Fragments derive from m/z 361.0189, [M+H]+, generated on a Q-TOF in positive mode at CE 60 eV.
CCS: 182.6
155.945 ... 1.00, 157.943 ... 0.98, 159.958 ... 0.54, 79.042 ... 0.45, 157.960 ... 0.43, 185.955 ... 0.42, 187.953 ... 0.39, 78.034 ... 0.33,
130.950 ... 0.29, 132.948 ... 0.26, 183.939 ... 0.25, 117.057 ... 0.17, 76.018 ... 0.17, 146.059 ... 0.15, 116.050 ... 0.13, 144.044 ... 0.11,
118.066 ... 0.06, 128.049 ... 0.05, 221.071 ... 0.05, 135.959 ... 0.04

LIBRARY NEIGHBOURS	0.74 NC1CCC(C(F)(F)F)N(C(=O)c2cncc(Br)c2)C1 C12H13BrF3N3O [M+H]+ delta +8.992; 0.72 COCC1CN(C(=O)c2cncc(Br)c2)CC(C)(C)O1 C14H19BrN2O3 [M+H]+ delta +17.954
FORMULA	C16H13BrN2O3
PRECURSOR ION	C16H14BrN2O3+
SMILES	c1cc2c(cc1C(=O)OC)CCN2C(=O)c1cncc(Br)c1
